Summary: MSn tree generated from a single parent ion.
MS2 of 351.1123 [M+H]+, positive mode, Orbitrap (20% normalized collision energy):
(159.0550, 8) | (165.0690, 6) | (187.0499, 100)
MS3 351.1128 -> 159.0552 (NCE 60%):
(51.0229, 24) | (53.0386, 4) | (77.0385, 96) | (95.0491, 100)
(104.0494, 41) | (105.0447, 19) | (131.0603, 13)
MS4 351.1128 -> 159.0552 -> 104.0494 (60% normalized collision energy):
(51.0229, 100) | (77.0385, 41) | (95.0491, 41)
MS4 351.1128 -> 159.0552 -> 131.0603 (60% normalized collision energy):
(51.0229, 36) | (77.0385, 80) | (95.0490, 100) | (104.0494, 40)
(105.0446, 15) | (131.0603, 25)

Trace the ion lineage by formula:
C15H19N4O4S+ -(C6H12N2O3S)-> C9H7N2O+ -(C2HNO)-> C7H6N+
C15H19N4O4S+ -(C6H12N2O3S)-> C9H7N2O+ -(CO)-> C8H7N2+
Question: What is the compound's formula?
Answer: C15H18N4O4S
Question: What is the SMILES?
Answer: CS(=O)(=O)N1CCN(C(=O)Cn2c(=O)cnc3ccccc32)CC1
